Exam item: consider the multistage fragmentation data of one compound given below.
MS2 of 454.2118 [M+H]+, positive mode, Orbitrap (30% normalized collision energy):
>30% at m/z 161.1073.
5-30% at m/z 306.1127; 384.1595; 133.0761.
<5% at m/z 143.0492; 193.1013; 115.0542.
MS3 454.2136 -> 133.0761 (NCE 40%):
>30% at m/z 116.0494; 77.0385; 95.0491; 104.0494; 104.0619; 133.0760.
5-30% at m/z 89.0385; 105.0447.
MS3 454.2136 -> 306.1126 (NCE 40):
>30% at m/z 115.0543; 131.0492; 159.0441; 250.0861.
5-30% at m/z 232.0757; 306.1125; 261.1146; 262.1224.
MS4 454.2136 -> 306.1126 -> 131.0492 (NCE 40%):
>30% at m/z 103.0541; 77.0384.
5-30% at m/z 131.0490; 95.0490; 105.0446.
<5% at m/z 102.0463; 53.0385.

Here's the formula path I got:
C28H28N3O3+ -(C20H19NO3)-> C8H9N2+
C28H28N3O3+ -(C9H12N2)-> C19H16NO3+ -(C10H9NO2)-> C9H7O+
- Chemical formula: C28H27N3O3
- 2D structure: CCOc1ccc(N2C(=O)C3C(c4ccccc4)N4CCCN4C3(c3ccccc3)C2=O)cc1
